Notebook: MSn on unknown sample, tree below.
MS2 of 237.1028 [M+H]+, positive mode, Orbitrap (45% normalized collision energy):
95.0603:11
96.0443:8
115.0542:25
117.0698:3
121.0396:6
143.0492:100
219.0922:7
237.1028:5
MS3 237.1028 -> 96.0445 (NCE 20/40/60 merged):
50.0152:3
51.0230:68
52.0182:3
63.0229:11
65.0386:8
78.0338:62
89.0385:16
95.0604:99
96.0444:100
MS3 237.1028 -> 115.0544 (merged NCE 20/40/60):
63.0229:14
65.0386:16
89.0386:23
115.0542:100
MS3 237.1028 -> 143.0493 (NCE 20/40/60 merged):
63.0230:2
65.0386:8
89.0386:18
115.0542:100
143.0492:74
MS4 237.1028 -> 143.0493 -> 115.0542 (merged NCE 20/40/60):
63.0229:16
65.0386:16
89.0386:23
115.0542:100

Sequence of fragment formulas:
C15H13N2O+ -(C6H6N2O)-> C9H7+
C15H13N2O+ -(C5H6N2)-> C10H7O+ -(CO)-> C9H7+
{"formula": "C15H12N2O", "smiles": "O=C1N=C2C=CC=CN2C12Cc1ccccc1C2"}
